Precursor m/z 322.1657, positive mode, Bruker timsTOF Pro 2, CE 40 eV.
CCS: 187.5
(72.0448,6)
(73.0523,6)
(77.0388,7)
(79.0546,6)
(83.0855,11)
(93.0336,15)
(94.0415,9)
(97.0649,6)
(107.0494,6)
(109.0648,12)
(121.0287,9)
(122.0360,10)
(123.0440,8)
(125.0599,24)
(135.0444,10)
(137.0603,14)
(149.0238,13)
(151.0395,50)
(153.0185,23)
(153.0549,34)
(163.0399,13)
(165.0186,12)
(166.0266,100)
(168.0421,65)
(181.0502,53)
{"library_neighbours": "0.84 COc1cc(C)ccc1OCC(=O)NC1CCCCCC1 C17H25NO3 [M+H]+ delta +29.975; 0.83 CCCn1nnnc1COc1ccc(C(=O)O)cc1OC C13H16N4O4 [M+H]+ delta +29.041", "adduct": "[M+H]+", "formula": "C17H23NO5", "fragments": "181.0502 C9H9O4+; 153.0549 C8H9O3+; 151.0395 C8H7O3+", "diagnostic_ions": "135.0444 = methylenedioxybenzyl or methoxybenzoyl", "smiles": "CNC(=O)COc1ccc(C(=O)OC2CCCCC2)cc1OC", "name": "cyclohexyl 3-methoxy-4-[(methylcarbamoyl)methoxy]benzoate"}
